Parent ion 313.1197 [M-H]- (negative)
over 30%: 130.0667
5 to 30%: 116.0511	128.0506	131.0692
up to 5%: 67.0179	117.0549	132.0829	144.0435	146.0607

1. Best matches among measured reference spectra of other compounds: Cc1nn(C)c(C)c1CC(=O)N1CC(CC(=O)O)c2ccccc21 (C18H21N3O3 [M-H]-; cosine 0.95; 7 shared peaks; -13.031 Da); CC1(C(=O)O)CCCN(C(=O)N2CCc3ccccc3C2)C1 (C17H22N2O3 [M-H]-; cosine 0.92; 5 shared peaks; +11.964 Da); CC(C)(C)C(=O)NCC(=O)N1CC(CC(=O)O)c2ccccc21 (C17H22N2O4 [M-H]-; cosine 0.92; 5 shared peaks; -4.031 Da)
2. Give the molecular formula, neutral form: C17H18N2O4
3. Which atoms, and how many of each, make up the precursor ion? C17H17N2O4-
4. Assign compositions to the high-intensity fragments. 130.0667 C9H8N-, 128.0506 C9H6N-, 116.0511 C8H6N-
5. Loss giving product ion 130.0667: C8H9NO4
6. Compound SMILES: Cc1noc(C)c1CC(=O)N1CC(CC(=O)O)c2ccccc21
7. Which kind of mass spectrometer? Bruker timsTOF Pro 2
8. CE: 60 eV
9. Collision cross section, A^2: 175.8
